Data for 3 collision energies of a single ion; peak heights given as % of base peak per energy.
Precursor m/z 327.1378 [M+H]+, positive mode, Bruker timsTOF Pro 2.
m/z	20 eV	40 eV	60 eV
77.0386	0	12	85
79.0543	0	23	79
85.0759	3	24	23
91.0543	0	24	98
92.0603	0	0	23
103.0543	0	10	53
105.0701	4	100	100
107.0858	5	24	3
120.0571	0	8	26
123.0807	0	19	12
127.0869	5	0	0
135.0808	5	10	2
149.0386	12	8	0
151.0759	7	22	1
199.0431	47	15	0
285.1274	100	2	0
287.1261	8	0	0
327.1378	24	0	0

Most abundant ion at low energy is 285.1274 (C13H21N2O3S+); at high energy it is 105.0701 (C8H9+).
Which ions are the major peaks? 285.1274 C13H21N2O3S+, 199.0431 C9H11O3S+, 135.0808 C9H11O+, 123.0807 C8H11O+, 120.0571 C8H8O+, 107.0858 C8H11+, 105.0701 C8H9+, 103.0543 C8H7+
Proposed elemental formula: C15H22N2O4S
Output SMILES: COc1cc(C)c(C)cc1S(=O)(=O)N1CCN(C(C)=O)CC1
